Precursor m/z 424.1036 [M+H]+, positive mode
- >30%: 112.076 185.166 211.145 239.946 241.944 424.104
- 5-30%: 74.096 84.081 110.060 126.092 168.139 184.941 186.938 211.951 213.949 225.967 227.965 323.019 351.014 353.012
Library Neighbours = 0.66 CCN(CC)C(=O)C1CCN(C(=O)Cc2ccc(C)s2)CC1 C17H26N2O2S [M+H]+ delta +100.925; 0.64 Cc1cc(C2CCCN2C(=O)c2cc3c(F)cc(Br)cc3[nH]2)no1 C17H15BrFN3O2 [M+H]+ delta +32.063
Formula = C19H23BrFN3O2
Fragments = 239.946 C9H4BrFNO+, 211.145 C11H19N2O2+, 112.076 C6H10NO+
Smiles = CC(C)N(C)C(=O)C1CCN(C(=O)c2cc3c(F)cc(Br)cc3[nH]2)CC1
Instrument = Bruker timsTOF Pro 2
Collision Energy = stepped 20/40/60 eV
Ccs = 194.8
